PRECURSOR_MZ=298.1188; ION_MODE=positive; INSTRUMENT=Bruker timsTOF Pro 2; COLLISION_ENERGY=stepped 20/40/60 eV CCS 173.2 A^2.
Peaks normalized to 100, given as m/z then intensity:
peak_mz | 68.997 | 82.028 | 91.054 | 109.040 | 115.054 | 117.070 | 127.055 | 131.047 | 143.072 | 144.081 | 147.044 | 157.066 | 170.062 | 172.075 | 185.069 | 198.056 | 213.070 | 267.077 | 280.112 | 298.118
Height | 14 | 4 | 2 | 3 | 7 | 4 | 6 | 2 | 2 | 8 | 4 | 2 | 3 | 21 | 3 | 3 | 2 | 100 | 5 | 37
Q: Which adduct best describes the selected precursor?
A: [M+H]+
Q: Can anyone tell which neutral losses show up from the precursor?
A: CH5N (methylamine) to 267.077
Q: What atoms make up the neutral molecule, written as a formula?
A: C16H15N3O3
Q: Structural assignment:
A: c1c(C=Cc2ncc(C(=O)NC)c(=O)[nH]2)ccc2c1CCO2
